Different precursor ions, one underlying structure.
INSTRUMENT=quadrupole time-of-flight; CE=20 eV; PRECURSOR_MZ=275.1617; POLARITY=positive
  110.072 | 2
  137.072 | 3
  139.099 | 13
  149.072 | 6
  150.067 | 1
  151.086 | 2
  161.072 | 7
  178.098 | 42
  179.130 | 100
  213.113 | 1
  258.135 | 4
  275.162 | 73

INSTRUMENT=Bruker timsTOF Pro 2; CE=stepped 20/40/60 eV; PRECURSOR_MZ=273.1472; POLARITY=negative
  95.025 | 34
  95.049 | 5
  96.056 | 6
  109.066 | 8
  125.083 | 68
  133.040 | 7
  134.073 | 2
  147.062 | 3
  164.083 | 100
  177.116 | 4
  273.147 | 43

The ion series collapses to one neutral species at 274.1544 from 275.1617 as [M+H]+, 274.1545 from 273.1472 as [M-H]-.
1. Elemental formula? C13H18N6O
2. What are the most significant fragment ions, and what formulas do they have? from the [M+H]+ precursor, 179.130 C9H15N4+, 178.098 C9H12N3O+, 161.072 C9H9N2O+, 149.072 C8H9N2O+, 139.099 C6H11N4+
3. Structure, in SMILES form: CCc1nc(CN2CCCC2c2ccc(O)nn2)n[nH]1
